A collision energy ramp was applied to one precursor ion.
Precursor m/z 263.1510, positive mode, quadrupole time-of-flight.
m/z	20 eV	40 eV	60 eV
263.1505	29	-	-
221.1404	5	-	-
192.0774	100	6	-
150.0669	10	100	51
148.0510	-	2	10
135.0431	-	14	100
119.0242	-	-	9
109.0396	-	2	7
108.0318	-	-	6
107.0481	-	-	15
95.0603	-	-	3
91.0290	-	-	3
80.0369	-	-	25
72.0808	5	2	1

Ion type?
[M+H]+
Peak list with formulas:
192.0774 C9H10N3O2+, 150.0669 C7H8N3O+, 80.0369 C4H4N2+
Write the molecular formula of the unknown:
C13H18N4O2
Predicted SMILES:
c1cc(NC(=O)N2CCCC2)cnc1N(C)C(C)=O
